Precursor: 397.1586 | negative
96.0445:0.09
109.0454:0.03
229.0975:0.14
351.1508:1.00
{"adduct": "[M+HCOO]-", "formula": "C21H21FN2O2", "smiles": "NCc1cc(C(=O)NC(CCc2cccc(F)c2)c2ccccc2)co1", "name": "5-(aminomethyl)-N-[3-(3-fluorophenyl)-1-phenylpropyl]furan-3-carboxamide", "instrument": "Bruker timsTOF Pro 2", "collision_energy": "20/40/60 eV combined", "ccs": "213.3"}
